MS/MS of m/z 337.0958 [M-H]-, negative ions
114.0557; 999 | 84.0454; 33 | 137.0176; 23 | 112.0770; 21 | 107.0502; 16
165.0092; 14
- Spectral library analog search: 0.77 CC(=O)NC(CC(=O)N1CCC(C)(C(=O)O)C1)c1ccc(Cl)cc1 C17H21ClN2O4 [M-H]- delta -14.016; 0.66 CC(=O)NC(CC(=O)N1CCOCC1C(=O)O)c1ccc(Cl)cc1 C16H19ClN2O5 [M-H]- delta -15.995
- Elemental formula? C16H19ClN2O4
- Which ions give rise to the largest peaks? 114.0557 C5H8NO2-, 84.0454 C4H6NO-
- Canonical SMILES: CC(=O)NC(CC(=O)N1CCC(C(=O)O)C1)c1ccc(Cl)cc1
- Substance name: 1-[3-(4-chlorophenyl)-3-acetamidopropanoyl]pyrrolidine-3-carboxylic acid
- Instrument: Bruker timsTOF Pro 2
- Which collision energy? 60 eV
- Collision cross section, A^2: 178.7
